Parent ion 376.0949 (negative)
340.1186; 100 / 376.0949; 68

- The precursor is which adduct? [M+Cl]-
- Possible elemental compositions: C14H28ClNO2S2 (+1.5 ppm), C19H19NO5 (-2.4 ppm), C9H21Cl2N9O (+2.6 ppm), C12H25ClN3O4P (-4.8 ppm); 31 CHNOPSFCl formulas within 5 ppm
- Candidate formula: C19H19NO5
- Annotated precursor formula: C19H19ClNO5-
- Structure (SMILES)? COC(=O)c1ccc(C(=O)NCC2(O)CCOc3ccccc32)cc1
- Which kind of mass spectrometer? Orbitrap ID-X
- Which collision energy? 15% (normalized)
